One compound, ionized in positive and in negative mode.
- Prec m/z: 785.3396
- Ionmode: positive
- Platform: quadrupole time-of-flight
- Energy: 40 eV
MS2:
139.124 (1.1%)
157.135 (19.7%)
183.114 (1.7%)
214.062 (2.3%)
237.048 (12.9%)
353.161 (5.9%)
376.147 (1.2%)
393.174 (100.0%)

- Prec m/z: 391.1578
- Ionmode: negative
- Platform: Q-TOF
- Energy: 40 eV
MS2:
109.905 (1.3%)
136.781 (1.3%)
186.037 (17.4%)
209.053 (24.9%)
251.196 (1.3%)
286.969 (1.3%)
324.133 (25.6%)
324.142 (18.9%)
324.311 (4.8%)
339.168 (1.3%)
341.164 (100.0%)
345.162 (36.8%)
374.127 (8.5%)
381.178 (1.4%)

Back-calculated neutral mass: 392.1662 from 785.3396 as [2M+H]+, 392.1651 from 391.1578 as [M-H]-.
Which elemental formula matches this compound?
C19H22F2N4O3
Peak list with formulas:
from the [M-H]- precursor, 341.164 C18H21N4O3-; 209.053 C10H7F2N2O-
Structure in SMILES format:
NC(=O)CCC1CCCN(C(=O)c2c[nH]nc2-c2cccc(OC(F)F)c2)C1
